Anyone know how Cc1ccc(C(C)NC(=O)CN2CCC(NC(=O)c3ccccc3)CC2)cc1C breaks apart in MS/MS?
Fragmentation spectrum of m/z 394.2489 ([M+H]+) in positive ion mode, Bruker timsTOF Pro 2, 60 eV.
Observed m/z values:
77.039 157 C6H5+
79.055 41 C6H7+
91.055 179 C7H7+
93.070 37 C7H9+
96.081 33 C6H10N+
103.055 22 C8H7+
105.034 440 C7H5O+
105.070 466 C8H9+
107.086 27 C8H11+
115.055 149 C9H7+
117.070 153 C9H9+
118.078 126 C9H10+
131.086 298 C10H11+
133.102 999 C10H13+
174.092 98 C11H12NO+
CCS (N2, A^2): 209.5
